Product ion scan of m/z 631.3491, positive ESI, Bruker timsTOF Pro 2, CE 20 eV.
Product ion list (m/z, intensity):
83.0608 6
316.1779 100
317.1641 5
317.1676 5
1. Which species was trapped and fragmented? [2M+H]+
2. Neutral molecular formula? C16H21N5O2
3. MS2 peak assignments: 316.1779 C16H22N5O2+, 83.0608 C4H7N2+
4. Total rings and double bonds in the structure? 9
5. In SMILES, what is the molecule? Cc1cc(C(=O)N2CCN(C)C(c3nccn3C)C2)cc(O)n1
